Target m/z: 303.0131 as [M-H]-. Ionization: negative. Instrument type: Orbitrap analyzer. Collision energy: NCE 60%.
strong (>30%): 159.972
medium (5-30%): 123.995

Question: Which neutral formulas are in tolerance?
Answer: C12H14Cl2N2OS (0.0 ppm), C18H6ClFN2 (+0.1 ppm), C8H17O6PS2 (-0.1 ppm), C8H15ClFN2O3PS (-3.2 ppm), C8H12ClF2N2O4P (+4.1 ppm); 37 CHNOPSFCl formulas within 5 ppm
Question: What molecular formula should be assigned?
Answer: C12H14Cl2N2OS
Question: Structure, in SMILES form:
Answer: S=C(NCC1CCCO1)Nc1ccc(Cl)c(Cl)c1
